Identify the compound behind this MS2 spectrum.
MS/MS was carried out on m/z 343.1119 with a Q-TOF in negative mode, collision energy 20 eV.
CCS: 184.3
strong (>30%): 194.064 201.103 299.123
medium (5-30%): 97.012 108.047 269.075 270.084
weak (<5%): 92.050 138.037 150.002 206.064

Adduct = [M-H]-
Neutral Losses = CO2 (carbon dioxide) to 299.123, C3H6O2 (C3H6O2 (methyl acetate or propionic acid)) to 269.075
Formula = C18H20N2O3S
Groups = carboxylic acid; lactam; tertiary amine; benzene ring; thiophene
Smiles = CCN(Cc1ccsc1C(=O)O)C1CCN(c2ccccc2)C1=O
